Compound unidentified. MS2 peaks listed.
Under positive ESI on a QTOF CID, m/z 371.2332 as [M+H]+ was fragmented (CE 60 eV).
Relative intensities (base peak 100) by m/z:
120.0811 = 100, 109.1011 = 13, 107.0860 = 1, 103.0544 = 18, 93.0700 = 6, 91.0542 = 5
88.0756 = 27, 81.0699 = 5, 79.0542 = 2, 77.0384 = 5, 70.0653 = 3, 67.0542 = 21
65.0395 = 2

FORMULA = C22H30N2O3
SMILES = O=C(NC(Cc1ccccc1)C(=O)N1CCOCC1)C1CCC2CC2CC1
